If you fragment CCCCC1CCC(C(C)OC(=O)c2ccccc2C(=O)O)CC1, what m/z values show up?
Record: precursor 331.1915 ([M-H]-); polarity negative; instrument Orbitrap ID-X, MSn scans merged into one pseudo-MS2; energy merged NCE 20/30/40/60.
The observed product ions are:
large: 121.0289 [C7H5O2-]; 181.1590 [C12H21O-]; 331.1896 [C20H27O4-]. medium: 75.0237 [C6H3-]; 103.0185 [C7H3O-]; 119.0497 [C8H7O-]; 147.0081 [C8H3O3-]; 148.0522 [C9H8O2-]; 167.1434 [C11H19O-]; 179.1433 [C12H19O-]; 183.1744 [C12H23O-]. small: 41.0030 [C2HO-]; 57.0342 [C3H5O-]; 77.0394 [C6H5-]; 93.0340 [C6H5O-]; 119.0134 [C7H3O2-]; 165.0185 [C8H5O4-]; 287.2002 [C19H27O2-].
